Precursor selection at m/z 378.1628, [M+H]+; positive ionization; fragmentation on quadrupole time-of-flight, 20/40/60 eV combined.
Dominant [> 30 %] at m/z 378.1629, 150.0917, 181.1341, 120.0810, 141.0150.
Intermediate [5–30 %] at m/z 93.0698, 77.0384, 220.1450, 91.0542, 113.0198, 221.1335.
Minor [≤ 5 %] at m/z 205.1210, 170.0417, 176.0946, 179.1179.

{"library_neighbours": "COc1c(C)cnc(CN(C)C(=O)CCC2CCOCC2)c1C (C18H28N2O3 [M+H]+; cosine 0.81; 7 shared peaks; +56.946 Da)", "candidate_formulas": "C12H21F2N9OS (-0.7 ppm), C19H21F2N3O3 (+1.1 ppm), C18H29ClFNO2S (-9.6 ppm); 92 CHNOPSFCl formulas within 10 ppm", "formula": "C19H21F2N3O3", "rdbe": "10", "smiles": "COc1c(C)cnc(CN(C)C(=O)CNC(=O)c2cc(F)cc(F)c2)c1C"}
